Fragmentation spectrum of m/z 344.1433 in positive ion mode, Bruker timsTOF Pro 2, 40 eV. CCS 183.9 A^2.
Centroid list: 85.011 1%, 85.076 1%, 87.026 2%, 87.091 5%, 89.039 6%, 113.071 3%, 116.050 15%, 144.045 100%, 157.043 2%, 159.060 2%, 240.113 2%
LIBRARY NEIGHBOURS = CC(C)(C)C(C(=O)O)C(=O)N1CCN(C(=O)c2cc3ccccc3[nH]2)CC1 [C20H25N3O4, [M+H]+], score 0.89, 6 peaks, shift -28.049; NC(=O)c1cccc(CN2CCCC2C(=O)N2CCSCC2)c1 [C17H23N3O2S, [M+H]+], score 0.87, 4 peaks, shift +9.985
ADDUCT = [M+H]+
NEUTRAL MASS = 343.1354
FORMULA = C18H21N3O2S
FRAGMENTS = 144.045 C9H6NO+; 116.050 C8H6N+; 87.091 C4H11N2+
SMILES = C(SCC=C)C(=O)N1CCN(C(=O)c2cc3ccccc3[nH]2)CC1
